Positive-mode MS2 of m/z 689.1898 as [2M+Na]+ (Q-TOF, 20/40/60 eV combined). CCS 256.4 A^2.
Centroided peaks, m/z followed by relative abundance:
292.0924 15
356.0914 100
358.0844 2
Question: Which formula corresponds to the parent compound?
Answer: C15H18F3NO2S
Question: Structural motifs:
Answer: amide, benzene ring, trifluoromethyl
Question: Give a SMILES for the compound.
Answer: CC(CNC(=O)C1(c2cccc(C(F)(F)F)c2)CC1)S(C)=O
